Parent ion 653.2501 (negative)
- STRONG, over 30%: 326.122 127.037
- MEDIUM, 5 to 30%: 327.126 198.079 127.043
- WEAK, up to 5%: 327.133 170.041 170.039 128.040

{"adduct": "[2M-H]-", "formula": "C16H19F2NO4", "fragments": "127.037 C7H5F2-", "smiles": "Cc1cc(F)c(C(=O)NCC(C(=O)O)C2CCOCC2)c(F)c1", "instrument": "Bruker timsTOF Pro 2", "collision_energy": "60 eV", "ccs": "238.5"}
